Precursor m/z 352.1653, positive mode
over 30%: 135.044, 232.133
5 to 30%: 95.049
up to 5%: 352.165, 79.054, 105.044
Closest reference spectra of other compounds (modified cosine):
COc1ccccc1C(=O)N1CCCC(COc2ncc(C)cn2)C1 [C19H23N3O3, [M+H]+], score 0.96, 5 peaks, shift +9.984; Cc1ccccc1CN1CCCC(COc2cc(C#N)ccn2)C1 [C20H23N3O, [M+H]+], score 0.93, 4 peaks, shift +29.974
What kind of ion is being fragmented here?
[M+H]+
Which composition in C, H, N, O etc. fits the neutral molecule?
C20H21N3O3
To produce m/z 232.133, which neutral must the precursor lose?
C6H4N2O
Any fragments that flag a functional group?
135.044 = methylenedioxybenzyl or methoxybenzoyl
What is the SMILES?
C(#N)c1ccnc(OCC2CCCN(C(=O)c3ccccc3OC)C2)c1
Instrument:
Orbitrap ID-X
Energy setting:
stepped or merged NCE 20/30/60
